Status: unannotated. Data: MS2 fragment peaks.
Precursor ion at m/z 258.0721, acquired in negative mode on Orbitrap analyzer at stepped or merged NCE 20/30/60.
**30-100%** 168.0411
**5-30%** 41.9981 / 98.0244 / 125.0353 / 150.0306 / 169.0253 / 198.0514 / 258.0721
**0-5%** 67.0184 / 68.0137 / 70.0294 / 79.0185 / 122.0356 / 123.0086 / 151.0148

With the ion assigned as [M-H]-, the free molecule has mass 258.0721 + 1.0073 = 259.0794.
Exam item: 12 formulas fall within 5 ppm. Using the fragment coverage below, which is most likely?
C11H18NO2PS -0.8 ppm, 27%
C10H14FN3O2S +1.2 ppm, 94%
C7H15F2N3O3S -3.3 ppm, 28%
C8H16F2NO4P +3.4 ppm, 21%
C9H13N3O6 -4.1 ppm, 100%
C9H13N3O6 accounts for m/z 169.0253 as C6H5N2O4-, something the runner-up C10H14FN3O2S cannot do.
In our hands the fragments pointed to C9H13N3O6: -4.1 ppm, RDBE 5.
Breaking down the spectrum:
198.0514 C7H8N3O4-, loss of C2H4O2
169.0253 C6H5N2O4-, loss of C3H7NO2
168.0411 C6H6N3O3-, loss of C3H6O3
125.0353 C5H5N2O2-, loss of C4H7NO4
41.9981 CNO-, loss of C8H12N2O5; cyanate
Product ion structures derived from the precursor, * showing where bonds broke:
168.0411 *C(O)C(*)c1[nH]nc(C(N)=O)c1O
Top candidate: Pyrazofurin, C9H13N3O6, SMILES NC(=O)c1n[nH]c(C2OC(CO)C(O)C2O)c1O
